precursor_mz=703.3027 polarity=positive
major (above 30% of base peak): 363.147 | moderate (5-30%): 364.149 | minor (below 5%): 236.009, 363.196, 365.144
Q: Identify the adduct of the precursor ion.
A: [2M+Na]+
Q: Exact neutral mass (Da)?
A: 340.1569
Q: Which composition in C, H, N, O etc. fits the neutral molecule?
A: C15H24N4O3S
Q: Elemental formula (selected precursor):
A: C30H48N8NaO6S2+
Q: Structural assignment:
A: CNS(=O)(=O)c1ccc(NC(=O)N2CC(C)(C)C2C(C)C)nc1
Q: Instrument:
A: Bruker timsTOF Pro 2
Q: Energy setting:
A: 40 eV
Q: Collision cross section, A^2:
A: 259.1
